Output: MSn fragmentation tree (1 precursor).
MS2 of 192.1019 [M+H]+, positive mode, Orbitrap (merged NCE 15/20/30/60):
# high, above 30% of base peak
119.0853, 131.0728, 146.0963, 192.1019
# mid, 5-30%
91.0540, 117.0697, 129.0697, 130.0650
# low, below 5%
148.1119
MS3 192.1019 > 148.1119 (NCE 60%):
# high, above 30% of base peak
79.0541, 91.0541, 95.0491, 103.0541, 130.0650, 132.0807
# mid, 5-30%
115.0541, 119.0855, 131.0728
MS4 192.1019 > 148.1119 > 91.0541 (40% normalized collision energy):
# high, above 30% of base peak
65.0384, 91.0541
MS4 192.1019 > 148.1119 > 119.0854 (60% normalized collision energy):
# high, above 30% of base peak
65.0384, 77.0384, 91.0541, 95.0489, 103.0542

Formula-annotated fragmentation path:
C11H14NO2+ -(CO2)-> C10H14N+ -(C3H7N)-> C7H7+
C11H14NO2+ -(CO2)-> C10H14N+ -(CH3N)-> C9H11+
{"formula": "C11H13NO2", "smiles": "OC(=O)C1NCCc2c(C)cccc21"}
